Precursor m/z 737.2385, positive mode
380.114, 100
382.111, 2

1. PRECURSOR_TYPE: [2M+Na]+
2. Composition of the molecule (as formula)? C19H20ClN3O2
3. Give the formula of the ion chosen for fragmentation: C38H40Cl2N6NaO4+
4. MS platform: Bruker timsTOF Pro 2
5. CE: stepped 20/40/60 eV
6. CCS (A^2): 260.9
